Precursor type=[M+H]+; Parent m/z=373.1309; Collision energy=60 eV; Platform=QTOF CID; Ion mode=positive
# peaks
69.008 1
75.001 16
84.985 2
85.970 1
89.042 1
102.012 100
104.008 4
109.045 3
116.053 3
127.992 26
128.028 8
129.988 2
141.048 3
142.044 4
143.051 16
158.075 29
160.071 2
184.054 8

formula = C16H19F3N4OS
groups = urea, benzene ring, trifluoromethyl
smiles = CC(C)(C)c1nnc(NC(=O)NC(Cc2ccccc2)C(F)(F)F)s1
